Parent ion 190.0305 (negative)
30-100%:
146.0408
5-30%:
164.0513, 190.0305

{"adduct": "[M-H]-", "formula": "C10H6FNO2", "smiles": "O=C(O)c1cnc2c(F)cccc2c1", "instrument": "Orbitrap ID-X", "collision_energy": "NCE 15%"}
